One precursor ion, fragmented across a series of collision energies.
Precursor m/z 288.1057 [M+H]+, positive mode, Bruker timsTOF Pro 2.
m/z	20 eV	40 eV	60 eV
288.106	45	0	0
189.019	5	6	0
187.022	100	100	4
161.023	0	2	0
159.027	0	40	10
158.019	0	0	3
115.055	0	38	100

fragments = 187.022 C11H7OS+, 159.027 C10H7S+
formula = C16H17NO2S
smiles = O=C(NC1CCCOC1)c1cscc1-c1ccccc1
name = N-[(3R)-oxan-3-yl]-4-phenylthiophene-3-carboxamide
